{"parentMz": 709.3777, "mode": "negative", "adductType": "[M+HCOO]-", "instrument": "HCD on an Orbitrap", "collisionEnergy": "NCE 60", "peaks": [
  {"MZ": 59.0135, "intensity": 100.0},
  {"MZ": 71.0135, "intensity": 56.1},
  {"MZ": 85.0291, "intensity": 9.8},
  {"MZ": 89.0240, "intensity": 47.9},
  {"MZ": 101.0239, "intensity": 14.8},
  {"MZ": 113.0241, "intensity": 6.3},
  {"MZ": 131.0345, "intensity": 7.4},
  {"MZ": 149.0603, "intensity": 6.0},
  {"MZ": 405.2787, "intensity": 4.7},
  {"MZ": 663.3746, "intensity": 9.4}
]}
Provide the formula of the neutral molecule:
C36H56O11
Can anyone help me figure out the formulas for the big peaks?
663.3746 C36H55O11-; 131.0345 C5H7O4-; 113.0241 C5H5O3-; 101.0239 C4H5O3-; 89.0240 C3H5O3-; 85.0291 C4H5O2-; 71.0135 C3H3O2-; 59.0135 C2H3O2-
Neutral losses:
CH2O2 (formic acid from the adduct) to 663.3746
Compound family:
Prenol lipids / Triterpenoids
Natural-product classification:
Terpenoids / Triterpenoids / Oleanane triterpenoids
Write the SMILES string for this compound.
C1(O)C(O)COC(OC2C(O)CC3(C)C(CCC4(C)C3CC=C3C5CC(C)(C(=O)OC)CCC5(C(=O)O)CCC34C)C2(C)CO)C1O
Assigned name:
Esculentoside B
